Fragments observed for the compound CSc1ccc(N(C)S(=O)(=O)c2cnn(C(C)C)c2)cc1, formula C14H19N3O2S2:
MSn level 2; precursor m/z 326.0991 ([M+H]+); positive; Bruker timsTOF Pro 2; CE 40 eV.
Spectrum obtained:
• (152.053, 1.00)
• (137.030, 0.31)
• (138.037, 0.17)
• (133.007, 0.14)
• (172.088, 0.05)
• (109.011, 0.05)
• (136.022, 0.05)
• (105.058, 0.04)
• (124.035, 0.03)
• (125.042, 0.03)
• (120.081, 0.02)
Ion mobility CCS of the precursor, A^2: 176.5
